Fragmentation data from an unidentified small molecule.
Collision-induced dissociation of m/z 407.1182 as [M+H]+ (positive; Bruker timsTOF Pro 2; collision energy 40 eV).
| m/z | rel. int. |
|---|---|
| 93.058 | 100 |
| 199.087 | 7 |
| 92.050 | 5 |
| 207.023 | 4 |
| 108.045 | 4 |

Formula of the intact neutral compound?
C21H18N4O3S
Output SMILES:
O=S(=O)(Nc1ccc(OCc2ccncc2)cc1)c1cnn(-c2ccccc2)c1
Q: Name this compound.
1-phenyl-N-{4-[(pyridin-4-yl)methoxy]phenyl}-1H-pyrazole-4-sulfonamide
